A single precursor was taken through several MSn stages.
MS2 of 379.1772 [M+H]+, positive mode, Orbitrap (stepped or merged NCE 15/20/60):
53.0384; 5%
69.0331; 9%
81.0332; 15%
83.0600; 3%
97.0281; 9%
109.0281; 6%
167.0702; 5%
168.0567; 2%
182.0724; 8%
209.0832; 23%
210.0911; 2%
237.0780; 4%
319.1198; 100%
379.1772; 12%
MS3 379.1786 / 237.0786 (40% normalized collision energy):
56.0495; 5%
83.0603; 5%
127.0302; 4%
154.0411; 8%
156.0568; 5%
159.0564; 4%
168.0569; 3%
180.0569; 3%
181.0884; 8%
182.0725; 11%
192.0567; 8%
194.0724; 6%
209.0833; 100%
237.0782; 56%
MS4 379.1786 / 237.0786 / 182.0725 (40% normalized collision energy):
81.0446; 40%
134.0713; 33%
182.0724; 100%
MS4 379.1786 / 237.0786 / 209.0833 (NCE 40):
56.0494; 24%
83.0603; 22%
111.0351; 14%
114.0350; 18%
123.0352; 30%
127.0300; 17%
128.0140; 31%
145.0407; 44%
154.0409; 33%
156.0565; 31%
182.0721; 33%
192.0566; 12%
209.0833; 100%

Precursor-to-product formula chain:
C18H24FN4O4+, minus C8H14O2 gives C10H10FN4O2+, minus C2HNO gives C8H9FN3O+
C18H24FN4O4+, minus C8H14O2 gives C10H10FN4O2+, minus CO gives C9H10FN4O+
FORMULA	C18H23FN4O4
SMILES	Cc1nc(N2CCN(C(=O)c3ccc(COC(C)C)o3)CC2)[nH]c(=O)c1F
NAME	5-fluoro-6-methyl-2-(4-{5-[(propan-2-yloxy)methyl]furan-2-carbonyl}piperazin-1-yl)-3,4-dihydropyrimidin-4-one
